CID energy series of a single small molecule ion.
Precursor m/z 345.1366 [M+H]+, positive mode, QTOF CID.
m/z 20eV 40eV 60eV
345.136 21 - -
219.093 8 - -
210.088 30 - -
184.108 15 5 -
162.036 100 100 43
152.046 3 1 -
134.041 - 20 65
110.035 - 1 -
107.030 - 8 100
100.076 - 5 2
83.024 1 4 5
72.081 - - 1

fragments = 210.088 C9H12N3O3+; 184.108 C8H14N3O2+; 162.036 C9H5FNO+; 134.041 C8H5FN+
formula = C17H17FN4O3
smiles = Cc1noc(C2CN(C(=O)c3cc4c(F)cccc4[nH]3)CC(C)O2)n1
name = 4-fluoro-2-[(2R,6R)-2-methyl-6-(3-methyl-1,2,4-oxadiazol-5-yl)morpholine-4-carbonyl]-1H-indole
